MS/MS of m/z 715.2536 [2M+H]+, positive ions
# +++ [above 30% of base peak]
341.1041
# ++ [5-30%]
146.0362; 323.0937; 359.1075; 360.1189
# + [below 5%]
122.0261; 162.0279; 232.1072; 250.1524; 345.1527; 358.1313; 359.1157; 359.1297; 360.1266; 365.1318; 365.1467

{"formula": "C20H15N5O2", "rdbe": "16", "smiles": "NC(=O)c1cnn2c(C(=O)Nc3ccccc3-c3ccccc3)ccnc12", "instrument": "Bruker timsTOF Pro 2", "collision_energy": "60 eV", "ccs": "264.1"}
